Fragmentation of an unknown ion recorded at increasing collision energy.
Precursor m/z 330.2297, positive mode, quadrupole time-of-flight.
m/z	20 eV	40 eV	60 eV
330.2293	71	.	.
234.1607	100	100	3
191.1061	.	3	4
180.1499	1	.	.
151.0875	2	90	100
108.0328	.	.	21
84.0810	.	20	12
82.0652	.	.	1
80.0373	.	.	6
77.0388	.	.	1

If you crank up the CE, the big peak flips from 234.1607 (C13H20N3O+) to 151.0875 (C8H11N2O+).
What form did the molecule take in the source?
[M+H]+
Annotate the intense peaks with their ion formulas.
234.1607 C13H20N3O+; 151.0875 C8H11N2O+; 84.0810 C5H10N+
Chemical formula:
C18H27N5O
Deduced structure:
Cc1cc(C)n(CC2CCCN2C(=O)c2cc(CC(C)C)n[nH]2)n1
